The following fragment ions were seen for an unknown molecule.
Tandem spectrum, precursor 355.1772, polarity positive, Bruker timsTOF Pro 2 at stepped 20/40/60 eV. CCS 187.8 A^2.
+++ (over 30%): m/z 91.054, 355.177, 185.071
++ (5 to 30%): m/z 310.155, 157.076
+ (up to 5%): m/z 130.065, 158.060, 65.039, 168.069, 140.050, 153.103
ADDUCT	[M+H]+
NEUTRAL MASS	354.1692
PRECURSOR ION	C19H23N4O3+
FRAGMENTS	310.155 C18H20N3O2+; 185.071 C11H9N2O+; 91.054 C7H7+
NEUTRAL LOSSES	CH3NO (formamide (or NH3 + CO)) to 310.155
DIAGNOSTIC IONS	91.054 = benzyl/tropylium
FORMULA	C19H22N4O3
RDBE	11
GROUPS	amide, benzene ring, pyrrolidine, pyrazole
SMILES	N1(C(=O)c2ccn(Cc3ccccc3)n2)CC2COCCC2(C(N)=O)C1
